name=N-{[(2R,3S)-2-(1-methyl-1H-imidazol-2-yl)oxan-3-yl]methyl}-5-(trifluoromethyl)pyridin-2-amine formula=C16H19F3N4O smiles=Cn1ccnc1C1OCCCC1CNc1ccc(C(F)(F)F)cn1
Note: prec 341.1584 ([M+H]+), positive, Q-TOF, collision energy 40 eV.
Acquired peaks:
s (above 30% of base peak): 167.119
m (5-30%): 175.048,149.108,179.119,122.085
w (below 5%): 121.076,95.061
Ion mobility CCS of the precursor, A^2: 174.7
